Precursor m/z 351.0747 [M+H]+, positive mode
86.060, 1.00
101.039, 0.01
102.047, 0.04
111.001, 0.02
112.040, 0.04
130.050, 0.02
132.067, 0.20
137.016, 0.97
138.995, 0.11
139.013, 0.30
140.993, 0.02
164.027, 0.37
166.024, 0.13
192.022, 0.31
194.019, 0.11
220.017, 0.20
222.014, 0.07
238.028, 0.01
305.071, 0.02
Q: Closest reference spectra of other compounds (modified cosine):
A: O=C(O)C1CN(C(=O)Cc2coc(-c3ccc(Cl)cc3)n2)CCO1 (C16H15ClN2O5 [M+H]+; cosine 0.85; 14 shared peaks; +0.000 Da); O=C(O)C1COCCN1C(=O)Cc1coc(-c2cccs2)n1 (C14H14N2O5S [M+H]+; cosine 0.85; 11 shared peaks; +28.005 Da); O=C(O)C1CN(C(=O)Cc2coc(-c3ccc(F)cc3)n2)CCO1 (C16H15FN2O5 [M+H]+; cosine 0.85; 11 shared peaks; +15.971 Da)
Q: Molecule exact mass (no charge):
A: 350.0669
Q: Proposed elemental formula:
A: C16H15ClN2O5
Q: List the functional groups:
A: carboxylic acid; amide; benzene ring; morpholine; aryl chloride
Q: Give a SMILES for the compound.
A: O=C(O)C1COCCN1C(=O)Cc1coc(-c2ccc(Cl)cc2)n1
Q: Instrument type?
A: Bruker timsTOF Pro 2
Q: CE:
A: 40 eV
Q: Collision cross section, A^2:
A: 180.4
